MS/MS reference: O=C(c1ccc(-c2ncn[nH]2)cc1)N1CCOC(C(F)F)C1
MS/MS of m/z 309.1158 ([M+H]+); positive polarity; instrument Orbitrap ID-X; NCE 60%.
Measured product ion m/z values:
m/z 144.0552; 100 | 172.0502; 53 | 117.0443; 22 | 74.0033; 19 | 162.0658; 10 | 56.0128; 7 | 90.0335; 7 | 70.0284; 5
